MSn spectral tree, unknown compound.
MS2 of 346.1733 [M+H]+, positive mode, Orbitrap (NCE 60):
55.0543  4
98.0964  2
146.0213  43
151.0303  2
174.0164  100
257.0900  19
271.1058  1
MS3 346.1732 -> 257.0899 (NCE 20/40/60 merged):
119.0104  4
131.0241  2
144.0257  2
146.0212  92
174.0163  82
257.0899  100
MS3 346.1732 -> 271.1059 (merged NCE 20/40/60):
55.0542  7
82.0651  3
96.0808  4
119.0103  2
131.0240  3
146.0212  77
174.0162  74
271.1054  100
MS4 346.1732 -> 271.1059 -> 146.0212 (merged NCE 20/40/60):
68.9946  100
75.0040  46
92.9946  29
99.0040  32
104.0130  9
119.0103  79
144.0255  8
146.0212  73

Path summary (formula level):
C16H23F3N3O2+ -(C4H11NO)-> C12H12F3N2O+
C16H23F3N3O2+ -(C3H9NO)-> C13H14F3N2O+ -(C7H11NO)-> C6H3F3N+
Candidate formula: C16H22F3N3O2. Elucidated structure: CC1CN(C(=O)c2ccncc2C(F)(F)F)CCN1CC(C)(C)O.
